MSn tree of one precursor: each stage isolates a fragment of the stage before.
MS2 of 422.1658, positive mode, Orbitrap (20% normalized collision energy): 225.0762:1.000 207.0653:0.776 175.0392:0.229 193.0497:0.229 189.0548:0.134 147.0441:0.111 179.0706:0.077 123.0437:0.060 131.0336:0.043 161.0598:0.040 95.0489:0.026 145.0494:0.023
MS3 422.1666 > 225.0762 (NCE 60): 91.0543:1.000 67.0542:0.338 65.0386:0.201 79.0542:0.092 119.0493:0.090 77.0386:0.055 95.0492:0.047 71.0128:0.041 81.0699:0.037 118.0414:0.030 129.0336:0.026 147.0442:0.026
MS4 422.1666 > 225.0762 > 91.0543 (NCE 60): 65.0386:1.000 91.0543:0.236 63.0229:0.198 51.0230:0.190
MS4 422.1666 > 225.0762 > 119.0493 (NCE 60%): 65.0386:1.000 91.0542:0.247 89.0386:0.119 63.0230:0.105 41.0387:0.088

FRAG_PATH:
C17H28NO11+ -(C6H15NO6)-> C11H13O5+ -(C4H6O5)-> C7H7+
C17H28NO11+ -(C6H15NO6)-> C11H13O5+ -(C3H6O4)-> C8H7O+
1. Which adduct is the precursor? [M+NH4]+
2. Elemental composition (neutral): C17H24O11
3. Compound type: Prenol lipids / Terpene glycosides
4. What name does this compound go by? Gardenoside
5. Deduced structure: COC(=O)C1=COC(OC2OC(CO)C(O)C(O)C2O)C2C1C=CC2(O)CO
6. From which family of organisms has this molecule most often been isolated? Rubiaceae
